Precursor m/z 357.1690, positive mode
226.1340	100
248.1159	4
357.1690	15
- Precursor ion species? [M+Na]+
- Give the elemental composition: C20H22N4O
- State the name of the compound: 2-{1-[(5-cyclopropyl-1,2-oxazol-3-yl)methyl]piperidin-4-yl}-1,8-naphthyridine
- Structure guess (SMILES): c1cnc2nc(C3CCN(Cc4cc(C5CC5)on4)CC3)ccc2c1
- Instrument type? Orbitrap ID-X
- Which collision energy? NCE 20
